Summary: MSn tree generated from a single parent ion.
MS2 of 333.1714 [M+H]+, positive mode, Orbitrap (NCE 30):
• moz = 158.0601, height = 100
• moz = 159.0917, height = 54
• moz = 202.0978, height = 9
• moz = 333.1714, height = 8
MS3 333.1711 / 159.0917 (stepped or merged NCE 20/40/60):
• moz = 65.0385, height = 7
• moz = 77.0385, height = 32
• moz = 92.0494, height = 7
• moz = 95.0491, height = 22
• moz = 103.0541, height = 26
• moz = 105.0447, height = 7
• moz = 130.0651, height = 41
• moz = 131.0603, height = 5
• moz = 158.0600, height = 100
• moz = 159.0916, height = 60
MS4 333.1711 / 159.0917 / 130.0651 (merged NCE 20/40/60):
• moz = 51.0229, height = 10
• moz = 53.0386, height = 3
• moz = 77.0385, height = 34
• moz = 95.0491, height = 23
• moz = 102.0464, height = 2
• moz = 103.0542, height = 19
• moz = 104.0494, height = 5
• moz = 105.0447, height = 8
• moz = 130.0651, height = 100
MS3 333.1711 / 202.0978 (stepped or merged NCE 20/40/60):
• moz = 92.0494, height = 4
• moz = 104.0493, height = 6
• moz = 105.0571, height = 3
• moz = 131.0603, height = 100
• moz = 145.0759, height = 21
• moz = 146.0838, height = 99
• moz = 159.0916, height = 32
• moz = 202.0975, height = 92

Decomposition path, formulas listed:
C20H21N4O+, minus C10H10N2O gives C10H11N2+, minus CH3N gives C9H8N+
C20H21N4O+, minus C9H9N gives C11H12N3O+
Q: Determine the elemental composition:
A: C20H20N4O
Q: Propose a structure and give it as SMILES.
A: Cn1cc(C(=O)NCCc2nc3ccccc3n2C)c2ccccc21
